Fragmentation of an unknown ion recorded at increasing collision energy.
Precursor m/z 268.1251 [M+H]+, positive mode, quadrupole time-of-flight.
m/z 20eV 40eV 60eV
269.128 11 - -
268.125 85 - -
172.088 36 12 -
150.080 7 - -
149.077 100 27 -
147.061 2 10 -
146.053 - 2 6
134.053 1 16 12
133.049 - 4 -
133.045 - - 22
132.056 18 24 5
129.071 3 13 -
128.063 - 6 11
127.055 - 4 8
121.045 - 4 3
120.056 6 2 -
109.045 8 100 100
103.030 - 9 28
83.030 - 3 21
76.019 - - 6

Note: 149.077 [C10H10F+] is the top peak at low CE, replaced by 109.045 [C7H6F+] once the energy is high.
Give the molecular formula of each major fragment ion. 172.088 C10H10N3+, 149.077 C10H10F+, 134.053 C9H7F+, 133.045 C9H6F+, 132.056 C7H6N3+, 129.071 C10H9+, 109.045 C7H6F+, 103.030 C6H3N2+
Identify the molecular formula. C16H14FN3
Inferred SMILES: N#Cc1ccc(N2CCCC2c2ccc(F)cc2)nc1
